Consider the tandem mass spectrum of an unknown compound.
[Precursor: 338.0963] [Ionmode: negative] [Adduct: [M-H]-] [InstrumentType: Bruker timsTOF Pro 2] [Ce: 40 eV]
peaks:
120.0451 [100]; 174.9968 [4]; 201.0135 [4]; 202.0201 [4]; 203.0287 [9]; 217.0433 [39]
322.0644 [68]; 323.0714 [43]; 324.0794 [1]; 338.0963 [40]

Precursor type [M-H]-; M(neutral) = 338.0963 + 1.0073 = 339.1036 Da.
Elemental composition C18H17N3O2S (-1.7 ppm, RDBE 12), picked from 74 formulas within 10 ppm.
Can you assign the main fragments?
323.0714 C17H13N3O2S-, loss of a methyl radical (CH3)
322.0644 C17H12N3O2S-, loss of CH4
217.0433 C11H9N2OS-, loss of C7H7NO
203.0287 C10H7N2OS-, loss of C8H9NO
202.0201 C10H6N2OS-, loss of C8H10NO
201.0135 C10H5N2OS-, loss of C8H11NO
174.9968 C8H3N2OS-, loss of C10H13NO
120.0451 C7H6NO-, loss of C11H10N2OS
Answer: C18H17N3O2S, O=C(Nc1ccc2nc(C(C)C)sc2c1)c1ccc(C(N)=O)cc1
